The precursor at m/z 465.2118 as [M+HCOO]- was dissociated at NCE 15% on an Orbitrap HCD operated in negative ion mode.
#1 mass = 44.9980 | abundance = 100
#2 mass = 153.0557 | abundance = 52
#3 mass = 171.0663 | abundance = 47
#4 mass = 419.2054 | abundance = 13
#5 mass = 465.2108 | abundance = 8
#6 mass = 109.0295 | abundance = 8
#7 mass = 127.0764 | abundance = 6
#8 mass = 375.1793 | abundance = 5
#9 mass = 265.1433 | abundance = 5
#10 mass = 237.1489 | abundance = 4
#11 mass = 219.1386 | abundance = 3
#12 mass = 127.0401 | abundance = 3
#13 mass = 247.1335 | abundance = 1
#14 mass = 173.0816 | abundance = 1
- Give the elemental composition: C23H32O7
- Can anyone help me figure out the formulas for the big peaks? 419.2054 C23H31O7-; 375.1793 C21H27O6-; 265.1433 C15H21O4-; 171.0663 C8H11O4-; 153.0557 C8H9O3-; 127.0764 C7H11O2-; 109.0295 C6H5O2-; 44.9980 CHO2-
- DBE: 8
- Natural-product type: Terpenoids > Sesquiterpenoids > Drimane sesquiterpenoids
- Structure, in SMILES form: CC(O)C(O)C=CC=CC(=O)OC1C=C2COC(=O)C2(O)C2(C)CCCC(C)(C)C12
- Which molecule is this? threo-6'-Hydroxyustusolate C
- Genus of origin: Aspergillus
